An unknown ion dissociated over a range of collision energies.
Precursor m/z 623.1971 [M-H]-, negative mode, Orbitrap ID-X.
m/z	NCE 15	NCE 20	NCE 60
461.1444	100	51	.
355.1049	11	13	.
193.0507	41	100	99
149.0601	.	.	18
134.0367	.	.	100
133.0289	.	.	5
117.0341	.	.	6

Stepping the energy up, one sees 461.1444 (C23H25O10-) lose its lead to 134.0367 (C8H6O2-).
FORMULA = C29H36O15
SMILES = COc1cc(C=CC(=O)OCc2ccc(OC3OC(CO)C(O)C(O)C3O)cc2)ccc1OC1OC(CO)C(O)C(O)C1O
NAME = Bletilloside A
